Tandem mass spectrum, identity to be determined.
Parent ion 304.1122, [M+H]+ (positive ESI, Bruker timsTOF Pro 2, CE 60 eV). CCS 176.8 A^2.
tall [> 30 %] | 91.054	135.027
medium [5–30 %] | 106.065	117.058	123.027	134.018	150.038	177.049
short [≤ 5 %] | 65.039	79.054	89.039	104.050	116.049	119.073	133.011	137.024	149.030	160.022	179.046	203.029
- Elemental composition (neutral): C15H17N3O2S
- Any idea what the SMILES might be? O=C(Nc1ncc(-c2ccccc2)s1)NC1CCOCC1
- Exam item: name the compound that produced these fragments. 1-(oxan-4-yl)-3-(5-phenyl-1,3-thiazol-2-yl)urea
